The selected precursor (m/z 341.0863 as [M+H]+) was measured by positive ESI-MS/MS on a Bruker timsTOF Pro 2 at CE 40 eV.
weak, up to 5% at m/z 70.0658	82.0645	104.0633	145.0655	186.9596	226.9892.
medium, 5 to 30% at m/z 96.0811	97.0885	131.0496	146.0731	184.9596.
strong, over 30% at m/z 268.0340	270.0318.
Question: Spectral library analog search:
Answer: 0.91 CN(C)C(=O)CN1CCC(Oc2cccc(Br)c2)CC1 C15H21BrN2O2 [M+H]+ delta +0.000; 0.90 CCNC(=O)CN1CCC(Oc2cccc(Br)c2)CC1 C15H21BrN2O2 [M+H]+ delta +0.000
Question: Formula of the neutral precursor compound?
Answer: C15H21BrN2O2
Question: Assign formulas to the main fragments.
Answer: 268.0340 C12H15BrNO+; 184.9596 C7H6BrO+; 146.0731 C10H10O+; 131.0496 C9H7O+; 97.0885 C6H11N+; 96.0811 C6H10N+
Question: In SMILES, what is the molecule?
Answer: CNC(=O)CCN1CCC(Oc2cccc(Br)c2)CC1
